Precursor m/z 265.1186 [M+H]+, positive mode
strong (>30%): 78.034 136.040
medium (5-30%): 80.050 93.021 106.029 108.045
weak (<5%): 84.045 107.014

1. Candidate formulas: C13H16N2O4 (+1.2 ppm), C16H15F3 (-4.8 ppm), C14H17FN2S (+6.3 ppm), C11H13FN6O (-8.2 ppm), C13H16F4O (-9.1 ppm); 17 CHNOPSFCl formulas within 10 ppm
2. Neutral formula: C13H16N2O4
3. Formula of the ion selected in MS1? C13H17N2O4+
4. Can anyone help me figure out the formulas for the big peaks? 136.040 C7H6NO2+, 108.045 C6H6NO+, 106.029 C6H4NO+, 80.050 C5H6N+, 78.034 C5H4N+
5. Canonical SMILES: COc1ncccc1C(=O)NC1(C(=O)O)CCCC1
6. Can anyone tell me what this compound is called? 1-(2-methoxypyridine-3-amido)cyclopentane-1-carboxylic acid
7. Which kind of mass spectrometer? Bruker timsTOF Pro 2
8. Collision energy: 60 eV
9. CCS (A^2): 154.8
